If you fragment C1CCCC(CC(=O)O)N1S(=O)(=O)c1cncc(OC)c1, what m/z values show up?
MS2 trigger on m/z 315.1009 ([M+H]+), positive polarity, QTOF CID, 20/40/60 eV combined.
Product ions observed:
**large (over 30%)** 255.0803 [C11H15N2O3S+] 315.1010 [C13H19N2O5S+] 108.0451 [C6H6NO+] 142.0871 [C7H12NO2+]
**medium (5 to 30%)** 93.0216 [C5H3NO+]
